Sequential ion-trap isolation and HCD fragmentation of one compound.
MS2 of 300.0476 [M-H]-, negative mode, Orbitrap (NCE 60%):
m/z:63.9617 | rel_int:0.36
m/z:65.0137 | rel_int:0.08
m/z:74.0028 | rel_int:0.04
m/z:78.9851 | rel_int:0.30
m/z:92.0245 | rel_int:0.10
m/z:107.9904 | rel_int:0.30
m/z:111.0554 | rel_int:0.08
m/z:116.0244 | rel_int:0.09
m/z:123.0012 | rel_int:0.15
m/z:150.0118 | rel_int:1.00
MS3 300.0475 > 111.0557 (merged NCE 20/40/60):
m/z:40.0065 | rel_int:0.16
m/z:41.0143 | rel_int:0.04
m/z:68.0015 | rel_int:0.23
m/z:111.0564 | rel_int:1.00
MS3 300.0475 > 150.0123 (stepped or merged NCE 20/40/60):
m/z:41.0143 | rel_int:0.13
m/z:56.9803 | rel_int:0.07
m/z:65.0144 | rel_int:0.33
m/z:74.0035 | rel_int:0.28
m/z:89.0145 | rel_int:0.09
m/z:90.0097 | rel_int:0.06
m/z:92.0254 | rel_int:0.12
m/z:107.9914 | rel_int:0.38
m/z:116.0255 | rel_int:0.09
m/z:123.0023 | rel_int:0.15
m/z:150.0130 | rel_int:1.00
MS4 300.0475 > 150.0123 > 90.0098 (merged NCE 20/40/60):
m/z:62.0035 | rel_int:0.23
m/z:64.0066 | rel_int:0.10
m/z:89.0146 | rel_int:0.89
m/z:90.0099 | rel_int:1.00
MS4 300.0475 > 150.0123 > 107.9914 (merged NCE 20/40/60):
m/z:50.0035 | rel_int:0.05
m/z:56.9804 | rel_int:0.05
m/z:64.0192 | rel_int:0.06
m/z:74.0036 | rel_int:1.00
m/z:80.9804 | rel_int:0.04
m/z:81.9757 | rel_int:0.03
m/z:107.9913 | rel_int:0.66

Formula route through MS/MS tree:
C11H14N3O3S2- -(C6H7NO2S2)-> C5H7N2O-
C11H14N3O3S2- -(C5H10O3S)-> C6H4N3S- -(C2H4S)-> C4N3-
C11H14N3O3S2- -(C5H10O3S)-> C6H4N3S- -(CH2N2)-> C5H2NS-
Q: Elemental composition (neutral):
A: C11H15N3O3S2
Q: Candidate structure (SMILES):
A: Cc1sc(-c2nnc(C(C)C)o2)cc1NS(C)(=O)=O
Q: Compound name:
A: N-{2-METHYL-5-[5-(PROPAN-2-YL)-1,3,4-OXADIAZOL-2-YL]THIOPHEN-3-YL}METHANESULFONAMIDE
